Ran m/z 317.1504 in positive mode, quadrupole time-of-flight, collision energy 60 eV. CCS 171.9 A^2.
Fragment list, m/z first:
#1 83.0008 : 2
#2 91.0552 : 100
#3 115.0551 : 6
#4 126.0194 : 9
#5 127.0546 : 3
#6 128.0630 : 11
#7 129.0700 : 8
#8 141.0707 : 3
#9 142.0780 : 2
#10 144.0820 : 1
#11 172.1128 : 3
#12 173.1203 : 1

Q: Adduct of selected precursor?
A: [M+H]+
Q: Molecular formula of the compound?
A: C17H20N2O4
Q: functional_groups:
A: amide, alcohol, methoxy, benzene ring, piperidine
Q: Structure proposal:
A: C(O)C1(c2ccccc2)CCCN(C(=O)c2cc(OC)no2)C1
Q: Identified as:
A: [1-(3-methoxy-1,2-oxazole-5-carbonyl)-3-phenylpiperidin-3-yl]methanol
